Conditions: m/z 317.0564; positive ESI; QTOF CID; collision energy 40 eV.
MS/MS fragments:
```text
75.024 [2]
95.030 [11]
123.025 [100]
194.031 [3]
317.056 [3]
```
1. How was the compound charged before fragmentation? [M+H]+
2. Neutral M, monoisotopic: 316.0482
3. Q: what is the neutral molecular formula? C16H10F2N2OS
4. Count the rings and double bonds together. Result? 12
5. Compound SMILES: O=C(Nc1scnc1-c1ccc(F)cc1)c1ccccc1F
6. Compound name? 2-fluoro-N-[4-(4-fluorophenyl)-1,3-thiazol-5-yl]benzamide
